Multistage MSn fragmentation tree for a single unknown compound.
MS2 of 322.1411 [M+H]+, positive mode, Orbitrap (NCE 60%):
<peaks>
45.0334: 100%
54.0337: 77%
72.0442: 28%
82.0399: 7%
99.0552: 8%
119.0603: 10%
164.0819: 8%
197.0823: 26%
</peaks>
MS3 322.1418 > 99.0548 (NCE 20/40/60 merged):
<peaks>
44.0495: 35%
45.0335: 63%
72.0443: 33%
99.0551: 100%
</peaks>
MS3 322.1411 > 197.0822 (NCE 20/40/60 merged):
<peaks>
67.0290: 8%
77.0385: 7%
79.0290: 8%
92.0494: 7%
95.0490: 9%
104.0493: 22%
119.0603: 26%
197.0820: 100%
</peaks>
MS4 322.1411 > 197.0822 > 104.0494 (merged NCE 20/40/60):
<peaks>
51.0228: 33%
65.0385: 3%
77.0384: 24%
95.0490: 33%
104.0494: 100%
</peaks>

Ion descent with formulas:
C16H16N7O+ -(C5H7N3O)-> C11H9N4+
1. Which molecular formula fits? C16H15N7O
2. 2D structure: OCCn1cc(Nc2ccc3nnc(-c4ccccc4)n3n2)cn1
